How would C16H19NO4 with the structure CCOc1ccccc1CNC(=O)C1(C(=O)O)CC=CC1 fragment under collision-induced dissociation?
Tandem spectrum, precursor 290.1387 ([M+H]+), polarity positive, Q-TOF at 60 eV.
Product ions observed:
77.040:145[C6H5+] 79.055:580[C6H7+] 91.054:999[C7H7+] 107.049:379[C7H7O+]
Collision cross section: 163.8
